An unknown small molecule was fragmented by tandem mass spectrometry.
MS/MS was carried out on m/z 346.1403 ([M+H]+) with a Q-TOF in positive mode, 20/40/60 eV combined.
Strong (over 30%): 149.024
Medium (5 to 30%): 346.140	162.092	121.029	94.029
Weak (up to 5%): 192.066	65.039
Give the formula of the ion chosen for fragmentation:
C17H20N3O5+
Composition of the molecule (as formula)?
C17H19N3O5
Functional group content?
amide, benzene ring, morpholine
Assigned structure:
CC(C)c1nnc(C2CN(C(=O)c3ccc4c(c3)OCO4)CCO2)o1
Name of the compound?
4-(1,3-dioxaindane-5-carbonyl)-2-[5-(propan-2-yl)-1,3,4-oxadiazol-2-yl]morpholine
